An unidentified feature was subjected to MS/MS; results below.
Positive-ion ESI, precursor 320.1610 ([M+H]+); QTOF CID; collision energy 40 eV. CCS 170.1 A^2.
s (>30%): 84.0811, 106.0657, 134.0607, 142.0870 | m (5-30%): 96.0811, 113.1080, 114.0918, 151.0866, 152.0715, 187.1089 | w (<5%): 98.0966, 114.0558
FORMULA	C16H21N3O4
SMILES	N1(CC(=O)O)CCCCC(NC(=O)Cc2ccc(C)nc2)C1=O
NAME	2-{3-[2-(6-methylpyridin-3-yl)acetamido]-2-oxoazepan-1-yl}acetic acid
